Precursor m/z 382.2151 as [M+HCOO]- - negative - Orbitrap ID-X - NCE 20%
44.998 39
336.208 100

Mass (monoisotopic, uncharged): 337.2154. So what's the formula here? C21H27N3O. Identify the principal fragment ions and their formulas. 336.208 C21H26N3O-. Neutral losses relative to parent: CH2O2 (formic acid from the adduct) to 336.208. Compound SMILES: O=C(NCC1(Cc2ccccc2)CCCCC1)C1CC1c1c[nH]cn1.
